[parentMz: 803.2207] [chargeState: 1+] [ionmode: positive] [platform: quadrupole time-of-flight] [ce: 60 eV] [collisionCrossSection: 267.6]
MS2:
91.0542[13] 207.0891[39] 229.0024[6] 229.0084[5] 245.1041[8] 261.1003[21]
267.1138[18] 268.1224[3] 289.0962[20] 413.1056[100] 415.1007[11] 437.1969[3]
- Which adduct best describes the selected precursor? [2M+Na]+
- Mass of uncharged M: 390.1150
- Can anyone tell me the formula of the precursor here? C42H36N8NaO4S2+
- Annotate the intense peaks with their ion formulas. 261.1003 C15H14N2NaO+, 207.0891 C12H12N2Na+, 91.0542 C7H7+
- Write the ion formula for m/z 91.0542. C7H7+
- What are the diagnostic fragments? 91.0542 = benzyl/tropylium
- Formula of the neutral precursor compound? C21H18N4O2S
- Anyone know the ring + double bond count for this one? 15
- Functional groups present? amide; benzene ring; pyridine; thiophene
- Name: N-benzyl-N-(pyridin-2-yl)-3-[3-(thiophen-3-yl)-1,2,4-oxadiazol-5-yl]propanamide
- Putative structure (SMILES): O=C(CCc1nc(-c2ccsc2)no1)N(Cc1ccccc1)c1ccccn1
